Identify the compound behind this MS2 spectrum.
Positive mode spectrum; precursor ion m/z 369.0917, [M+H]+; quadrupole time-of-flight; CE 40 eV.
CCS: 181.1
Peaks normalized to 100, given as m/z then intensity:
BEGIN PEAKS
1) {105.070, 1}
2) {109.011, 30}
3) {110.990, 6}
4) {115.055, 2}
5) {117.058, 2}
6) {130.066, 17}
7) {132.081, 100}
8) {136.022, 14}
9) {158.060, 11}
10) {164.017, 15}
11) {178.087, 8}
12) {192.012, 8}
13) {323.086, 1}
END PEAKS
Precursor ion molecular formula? C19H17N2O4S+
Which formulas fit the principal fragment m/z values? 164.017 C8H6NOS+; 132.081 C9H10N+; 130.066 C9H8N+
Neutral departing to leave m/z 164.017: C11H11NO3
Determine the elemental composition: C19H16N2O4S
Unsaturation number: 13
Which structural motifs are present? carboxylic acid, amide, benzene ring, thiophene
SMILES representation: O=C(O)C1Cc2ccccc2CN1C(=O)Cc1coc(-c2cccs2)n1
